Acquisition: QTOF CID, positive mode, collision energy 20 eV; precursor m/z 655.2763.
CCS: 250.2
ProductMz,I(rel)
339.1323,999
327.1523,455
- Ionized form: [2M+Na]+
- Neutral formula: C17H20N2O4
- Assign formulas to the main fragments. 339.1323 C17H20N2NaO4+
